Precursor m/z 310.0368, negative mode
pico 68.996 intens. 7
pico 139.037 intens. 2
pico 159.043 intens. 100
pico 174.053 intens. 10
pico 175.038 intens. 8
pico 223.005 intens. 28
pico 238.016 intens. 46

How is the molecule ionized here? [M-H]-. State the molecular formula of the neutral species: C11H12F3NO4S. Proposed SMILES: CC(NS(=O)(=O)c1ccc(CC(F)(F)F)cc1)C(=O)O. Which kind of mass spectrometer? Bruker timsTOF Pro 2. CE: 40 eV. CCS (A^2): 165.2.
